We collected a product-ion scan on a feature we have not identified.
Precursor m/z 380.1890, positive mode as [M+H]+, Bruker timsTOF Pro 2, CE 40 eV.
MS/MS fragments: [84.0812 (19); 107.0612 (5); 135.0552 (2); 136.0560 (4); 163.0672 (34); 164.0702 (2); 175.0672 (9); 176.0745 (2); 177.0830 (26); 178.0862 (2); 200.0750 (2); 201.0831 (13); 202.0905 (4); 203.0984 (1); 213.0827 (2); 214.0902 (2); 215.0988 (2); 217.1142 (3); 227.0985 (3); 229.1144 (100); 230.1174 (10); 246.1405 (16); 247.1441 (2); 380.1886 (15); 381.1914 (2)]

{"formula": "C21H22FN5O", "smiles": "O=C(CCc1cncnc1)N1CCCCC1c1ncc(-c2cccc(F)c2)[nH]1"}
